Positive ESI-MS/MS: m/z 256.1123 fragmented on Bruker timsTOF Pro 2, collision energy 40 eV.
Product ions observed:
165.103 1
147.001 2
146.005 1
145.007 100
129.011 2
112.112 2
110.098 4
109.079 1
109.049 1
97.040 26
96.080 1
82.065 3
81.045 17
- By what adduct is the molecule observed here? [M+H-NH3]+
- Mass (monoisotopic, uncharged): 272.1307
- Which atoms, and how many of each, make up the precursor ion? C11H18N3O2S+
- Determine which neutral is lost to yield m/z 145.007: C7H13N
- Suggest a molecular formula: C11H20N4O2S
- Functional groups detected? primary amine; sulfonamide; piperidine; pyrazole
- Compound: 1-{1-[(1-methyl-1H-pyrazol-4-yl)sulfonyl]piperidin-2-yl}ethan-1-amine
- Give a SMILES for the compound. C(C)(N)C1CCCCN1S(=O)(=O)c1cnn(C)c1
